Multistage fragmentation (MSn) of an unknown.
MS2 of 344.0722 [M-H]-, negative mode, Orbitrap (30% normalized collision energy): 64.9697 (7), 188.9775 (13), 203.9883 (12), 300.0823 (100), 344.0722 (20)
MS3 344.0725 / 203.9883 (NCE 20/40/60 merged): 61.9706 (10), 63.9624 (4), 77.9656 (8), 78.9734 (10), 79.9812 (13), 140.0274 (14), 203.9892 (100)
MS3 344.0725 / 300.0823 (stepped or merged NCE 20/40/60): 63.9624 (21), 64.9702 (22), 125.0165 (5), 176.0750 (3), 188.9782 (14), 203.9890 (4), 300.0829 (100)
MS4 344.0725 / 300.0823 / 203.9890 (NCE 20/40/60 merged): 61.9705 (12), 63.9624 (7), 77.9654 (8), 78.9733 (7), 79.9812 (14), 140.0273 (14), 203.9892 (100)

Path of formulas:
C15H19ClNO4S-, minus C8H12O2 gives C7H7ClNO2S-
C15H19ClNO4S-, minus CO2 gives C14H19ClNO2S-, minus C7H12 gives C7H7ClNO2S-
1. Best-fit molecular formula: C15H20ClNO4S
2. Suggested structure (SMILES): Cc1ccc(Cl)cc1S(=O)(=O)N1CCCC(CCC(=O)O)C1
